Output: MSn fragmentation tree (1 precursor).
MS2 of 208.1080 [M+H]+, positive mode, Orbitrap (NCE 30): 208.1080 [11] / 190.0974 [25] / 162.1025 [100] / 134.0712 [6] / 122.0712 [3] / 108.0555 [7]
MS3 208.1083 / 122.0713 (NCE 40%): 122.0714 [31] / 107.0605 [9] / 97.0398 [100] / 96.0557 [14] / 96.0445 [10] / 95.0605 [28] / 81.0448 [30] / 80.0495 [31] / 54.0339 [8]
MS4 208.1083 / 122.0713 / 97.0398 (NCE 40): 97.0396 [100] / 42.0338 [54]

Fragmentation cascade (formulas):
C10H14N3O2+, minus C4H6O2 gives C6H8N3+
1. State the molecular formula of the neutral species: C10H13N3O2
2. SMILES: O=C(O)C1CCCN(c2ncccn2)C1
3. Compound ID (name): 1-(pyrimidin-2-yl)piperidine-3-carboxylic acid
